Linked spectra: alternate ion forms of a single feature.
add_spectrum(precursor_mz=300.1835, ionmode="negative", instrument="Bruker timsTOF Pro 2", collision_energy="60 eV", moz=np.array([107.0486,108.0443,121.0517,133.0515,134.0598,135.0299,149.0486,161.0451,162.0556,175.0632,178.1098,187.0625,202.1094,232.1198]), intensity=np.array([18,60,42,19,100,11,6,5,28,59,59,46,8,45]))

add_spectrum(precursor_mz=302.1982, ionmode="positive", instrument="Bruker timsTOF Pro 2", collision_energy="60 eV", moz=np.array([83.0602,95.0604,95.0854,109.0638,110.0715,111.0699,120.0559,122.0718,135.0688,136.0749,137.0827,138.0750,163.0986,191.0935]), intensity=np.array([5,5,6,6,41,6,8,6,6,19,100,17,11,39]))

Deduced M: 301.1908 from 300.1835 as [M-H]-, 301.1909 from 302.1982 as [M+H]+.
FORMULA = C16H23N5O
FRAGMENTS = from the [M+H]+ precursor, 191.0935 C9H11N4O+; 163.0986 C8H11N4+; 137.0827 C6H9N4+; 136.0749 C8H10NO+; 120.0559 C6H6N3+
SMILES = C1CCC2CC(C(=O)Nc3cnc(N4CCNCC4)nc3)C12
